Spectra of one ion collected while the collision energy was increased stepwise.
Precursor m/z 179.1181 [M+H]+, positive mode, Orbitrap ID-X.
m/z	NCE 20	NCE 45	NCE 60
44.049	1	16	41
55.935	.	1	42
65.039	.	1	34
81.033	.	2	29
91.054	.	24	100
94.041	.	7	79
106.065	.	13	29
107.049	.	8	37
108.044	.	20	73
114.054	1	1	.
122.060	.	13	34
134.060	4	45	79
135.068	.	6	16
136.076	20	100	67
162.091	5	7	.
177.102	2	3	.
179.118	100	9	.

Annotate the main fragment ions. 136.076 C8H10NO+; 135.068 C8H9NO+; 134.060 C8H8NO+; 122.060 C7H8NO+; 108.044 C6H6NO+; 107.049 C7H7O+; 106.065 C7H8N+; 94.041 C6H6O+. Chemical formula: C10H14N2O. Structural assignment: Oc1ccc(N2CCNCC2)cc1. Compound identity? 1-(4-Hydroxyphenyl)piperazine.
